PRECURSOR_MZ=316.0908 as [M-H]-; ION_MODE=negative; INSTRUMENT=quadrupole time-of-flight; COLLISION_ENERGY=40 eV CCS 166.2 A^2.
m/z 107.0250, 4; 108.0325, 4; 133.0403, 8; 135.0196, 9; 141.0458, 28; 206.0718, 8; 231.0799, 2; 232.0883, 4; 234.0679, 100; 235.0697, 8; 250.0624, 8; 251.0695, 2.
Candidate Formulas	C16H13F2N3O2 (+1.6 ppm), C8H18ClF2N7S (-6.4 ppm), C9H16N7O4P (-6.5 ppm), C13H17F2N3O2S (-9.1 ppm), C15H15N3O5 (-9.8 ppm); 55 CHNOPSFCl formulas within 10 ppm
Formula	C16H13F2N3O2
Precursor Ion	C16H12F2N3O2-
Smiles	O=C(Nc1cccnc1OCC(F)F)c1cccc2cc[nH]c12
